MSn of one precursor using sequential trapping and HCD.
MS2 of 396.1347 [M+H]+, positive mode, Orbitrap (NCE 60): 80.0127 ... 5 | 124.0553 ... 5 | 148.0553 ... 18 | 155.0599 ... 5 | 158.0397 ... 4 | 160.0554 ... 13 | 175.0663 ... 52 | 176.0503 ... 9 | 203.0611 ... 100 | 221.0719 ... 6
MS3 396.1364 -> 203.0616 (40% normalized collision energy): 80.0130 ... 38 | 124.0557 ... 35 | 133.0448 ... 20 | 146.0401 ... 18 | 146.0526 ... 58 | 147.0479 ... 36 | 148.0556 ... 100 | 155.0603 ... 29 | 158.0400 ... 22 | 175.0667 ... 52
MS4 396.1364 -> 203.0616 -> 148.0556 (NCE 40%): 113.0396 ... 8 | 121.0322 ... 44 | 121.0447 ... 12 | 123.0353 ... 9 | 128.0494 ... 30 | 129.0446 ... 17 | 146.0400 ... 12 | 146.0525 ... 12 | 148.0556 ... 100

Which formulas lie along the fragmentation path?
C21H19FN3O4+ -(C10H11NO3)-> C11H8FN2O+ -(C2HNO)-> C9H7FN+
- Anyone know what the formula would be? C21H18FN3O4
- Propose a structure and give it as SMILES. c1ccccc1CC(NC(=O)Cn1nc(-c2ccccc2F)ccc1=O)C(=O)O
